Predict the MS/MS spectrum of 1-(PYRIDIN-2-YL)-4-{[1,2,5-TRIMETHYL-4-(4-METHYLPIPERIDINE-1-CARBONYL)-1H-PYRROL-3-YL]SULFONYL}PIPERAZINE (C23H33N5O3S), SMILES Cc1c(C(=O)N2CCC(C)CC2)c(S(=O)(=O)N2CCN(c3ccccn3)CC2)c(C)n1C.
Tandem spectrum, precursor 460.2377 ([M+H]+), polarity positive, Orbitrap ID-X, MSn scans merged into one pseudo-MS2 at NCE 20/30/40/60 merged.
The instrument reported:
51.0229:14[C4H3+] 56.0494:8[C3H6N+] 78.0337:43[C5H4N+] 79.0415:10[C5H5N+] 96.0443:20[C5H6NO+] 118.0524:7[C7H6N2+] 119.0602:100[C7H7N2+] 133.0759:13[C8H9N2+] 145.0759:23[C9H9N2+] 146.0711:35[C8H8N3+] 160.0869:18[C9H10N3+] 161.0947:22[C9H11N3+]
